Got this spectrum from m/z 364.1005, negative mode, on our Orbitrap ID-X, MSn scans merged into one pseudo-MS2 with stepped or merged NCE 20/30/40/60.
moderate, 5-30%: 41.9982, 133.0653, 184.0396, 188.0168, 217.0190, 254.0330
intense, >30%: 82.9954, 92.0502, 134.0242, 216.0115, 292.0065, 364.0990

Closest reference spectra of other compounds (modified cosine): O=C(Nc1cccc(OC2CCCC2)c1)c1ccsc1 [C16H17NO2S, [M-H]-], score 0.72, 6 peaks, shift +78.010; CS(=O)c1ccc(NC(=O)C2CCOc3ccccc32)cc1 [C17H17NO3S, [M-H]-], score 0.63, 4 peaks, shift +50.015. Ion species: [M-H]-. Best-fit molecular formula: C21H19NO3S. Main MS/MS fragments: 217.0190 C11H7NO2S-; 216.0115 C11H6NO2S-; 188.0168 C10H6NOS-; 134.0242 C7H4NO2-; 133.0653 C9H9O-; 92.0502 C6H6N-; 82.9954 C4H3S-; 41.9982 CNO-. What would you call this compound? N-[3-[2-(3,4-dimethylphenyl)-2-oxoethoxy]phenyl]thiophene-2-carboxamide. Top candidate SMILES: Cc1ccc(C(=O)COc2cccc(NC(=O)c3cccs3)c2)cc1C.
